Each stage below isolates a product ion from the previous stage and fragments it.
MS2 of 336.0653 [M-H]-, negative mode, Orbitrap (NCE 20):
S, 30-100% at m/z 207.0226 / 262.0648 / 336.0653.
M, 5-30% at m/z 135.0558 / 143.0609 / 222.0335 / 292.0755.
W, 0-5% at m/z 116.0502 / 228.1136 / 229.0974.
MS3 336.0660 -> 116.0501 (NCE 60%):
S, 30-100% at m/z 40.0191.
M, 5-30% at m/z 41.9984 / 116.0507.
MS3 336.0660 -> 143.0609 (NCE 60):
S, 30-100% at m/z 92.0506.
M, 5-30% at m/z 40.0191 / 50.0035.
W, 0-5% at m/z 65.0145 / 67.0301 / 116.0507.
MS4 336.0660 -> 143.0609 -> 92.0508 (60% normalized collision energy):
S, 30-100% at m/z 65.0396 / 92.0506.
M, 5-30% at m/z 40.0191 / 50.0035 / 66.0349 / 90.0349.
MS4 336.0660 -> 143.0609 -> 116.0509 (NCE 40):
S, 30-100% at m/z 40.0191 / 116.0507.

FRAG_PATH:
C14H14N3O5S- -(C5H7NO5S)-> C9H7N2- -(C3HN)-> C6H6N-
C14H14N3O5S- -(C5H7NO5S)-> C9H7N2- -(CHN)-> C8H6N-
FORMULA	C14H15N3O5S
SMILES	c1ccccc1-n1cc(S(=O)(=O)NC2(C(=O)O)CCOC2)cn1
